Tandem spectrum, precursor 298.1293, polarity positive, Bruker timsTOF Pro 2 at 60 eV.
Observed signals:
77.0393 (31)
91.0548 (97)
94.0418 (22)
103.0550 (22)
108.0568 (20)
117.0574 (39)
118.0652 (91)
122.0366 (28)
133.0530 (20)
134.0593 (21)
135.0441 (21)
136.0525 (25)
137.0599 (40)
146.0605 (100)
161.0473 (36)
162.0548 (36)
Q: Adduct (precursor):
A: [M+H]+
Q: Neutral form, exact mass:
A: 297.1212
Q: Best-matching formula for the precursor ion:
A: C14H20NO6+
Q: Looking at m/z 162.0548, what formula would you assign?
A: C9H8NO2+
Q: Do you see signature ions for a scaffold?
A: 91.0548 = benzyl/tropylium; 77.0393 = phenyl
Q: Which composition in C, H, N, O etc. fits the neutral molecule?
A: C14H19NO6
Q: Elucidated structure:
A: CCOCC(=O)NC(Cc1ccc(O)c(OC)c1)C(=O)O
Q: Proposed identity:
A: 2-(2-ethoxyacetamido)-3-(4-hydroxy-3-methoxyphenyl)propanoic acid
